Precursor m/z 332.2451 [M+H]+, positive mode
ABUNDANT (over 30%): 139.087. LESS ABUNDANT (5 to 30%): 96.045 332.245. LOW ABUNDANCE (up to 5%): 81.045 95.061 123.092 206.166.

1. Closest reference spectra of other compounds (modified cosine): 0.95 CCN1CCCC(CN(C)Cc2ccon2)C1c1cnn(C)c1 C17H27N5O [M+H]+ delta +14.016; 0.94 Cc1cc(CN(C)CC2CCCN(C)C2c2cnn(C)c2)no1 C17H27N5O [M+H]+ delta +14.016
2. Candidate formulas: C18H29N5O (+1.9 ppm), C17H34ClN3O (-3.7 ppm), C13H29F4N5 (+5.8 ppm), C17H33NO5 (+5.9 ppm), C15H33N5OS (-8.3 ppm); 9 CHNOPSFCl formulas within 10 ppm
3. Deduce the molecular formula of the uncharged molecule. C18H29N5O
4. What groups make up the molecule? tertiary amine, piperidine, pyrazole
5. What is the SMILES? CCN1CCCC(CN(C)Cc2cc(C)on2)C1c1cnn(C)c1
6. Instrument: Bruker timsTOF Pro 2
7. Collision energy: stepped 20/40/60 eV
8. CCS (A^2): 179.2
